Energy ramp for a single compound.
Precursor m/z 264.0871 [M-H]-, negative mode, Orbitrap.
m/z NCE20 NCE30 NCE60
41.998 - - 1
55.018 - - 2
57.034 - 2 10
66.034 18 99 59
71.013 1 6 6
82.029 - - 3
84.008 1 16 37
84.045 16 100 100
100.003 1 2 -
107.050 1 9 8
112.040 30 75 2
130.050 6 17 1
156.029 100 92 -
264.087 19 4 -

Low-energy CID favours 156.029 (C6H6NO4-), whereas high-energy CID favours 84.045 (C4H6NO-).
1. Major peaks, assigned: 156.029 C6H6NO4-, 130.050 C5H8NO3-, 112.040 C5H6NO2-, 84.045 C4H6NO-, 84.008 C3H2NO2-, 66.034 C4H4N-
2. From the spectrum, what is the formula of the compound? C13H15NO5
3. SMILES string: O=C(O)C1CC(O)CN1C(=O)OCc1ccccc1
